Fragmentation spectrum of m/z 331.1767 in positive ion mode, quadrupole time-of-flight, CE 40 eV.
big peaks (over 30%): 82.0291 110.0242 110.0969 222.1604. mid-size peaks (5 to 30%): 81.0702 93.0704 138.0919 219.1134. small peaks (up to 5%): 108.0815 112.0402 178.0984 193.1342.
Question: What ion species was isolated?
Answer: [M+H]+
Question: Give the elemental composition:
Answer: C17H22N4O3
Question: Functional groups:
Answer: amide, pyrrolidine
Question: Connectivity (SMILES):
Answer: Cc1nocc1C(=O)N1CC2CCCC2(c2nc(C(C)C)no2)C1
